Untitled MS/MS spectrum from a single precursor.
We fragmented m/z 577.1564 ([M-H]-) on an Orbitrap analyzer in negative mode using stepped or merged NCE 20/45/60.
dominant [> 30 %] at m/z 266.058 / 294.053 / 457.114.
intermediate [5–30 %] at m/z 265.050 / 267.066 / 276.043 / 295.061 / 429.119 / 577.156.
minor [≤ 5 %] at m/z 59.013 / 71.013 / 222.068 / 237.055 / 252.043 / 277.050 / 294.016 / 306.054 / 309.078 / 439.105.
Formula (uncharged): C27H30O14
Functional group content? phenol; alcohol; glycoside; benzene ring
Compound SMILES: OC1C(O)C(CO)OC(Oc2ccc(-c3coc4c(C5OC(CO)C(O)C(O)C5O)c(O)ccc4c3=O)cc2)C1O
